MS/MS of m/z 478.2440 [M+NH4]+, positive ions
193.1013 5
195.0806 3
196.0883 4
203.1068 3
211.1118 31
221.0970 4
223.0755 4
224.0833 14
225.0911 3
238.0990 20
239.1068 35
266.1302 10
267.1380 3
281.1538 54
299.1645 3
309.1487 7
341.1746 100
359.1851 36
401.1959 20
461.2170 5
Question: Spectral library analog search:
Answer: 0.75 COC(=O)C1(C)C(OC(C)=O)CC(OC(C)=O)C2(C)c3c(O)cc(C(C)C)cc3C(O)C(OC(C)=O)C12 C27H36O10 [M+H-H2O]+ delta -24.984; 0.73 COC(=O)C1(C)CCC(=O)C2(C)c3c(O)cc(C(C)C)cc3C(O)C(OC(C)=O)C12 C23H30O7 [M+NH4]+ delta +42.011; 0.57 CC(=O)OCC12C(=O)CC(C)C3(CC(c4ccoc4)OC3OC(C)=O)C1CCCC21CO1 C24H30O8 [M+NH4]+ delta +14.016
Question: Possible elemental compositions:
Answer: C21H29ClN8O2 (-0.1 ppm), C25H32O8 (+1.0 ppm), C19H33FN6O2S2 (+2.5 ppm); 95 CHNOPSFCl formulas within 5 ppm
Question: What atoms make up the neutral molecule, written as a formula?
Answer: C25H32O8
Question: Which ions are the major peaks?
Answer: 359.1851 C21H27O5+; 341.1746 C21H25O4+; 281.1538 C19H21O2+; 239.1068 C16H15O2+; 211.1118 C15H15O+
Question: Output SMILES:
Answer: COC(=O)C1(C)CCC(OC(C)=O)C2(C)c3c(O)cc(C(C)C)cc3C(=O)C(OC(C)=O)C12
Question: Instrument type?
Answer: Orbitrap ID-X, MSn scans merged into one pseudo-MS2
Question: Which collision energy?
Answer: stepped or merged NCE 15/20/40/60
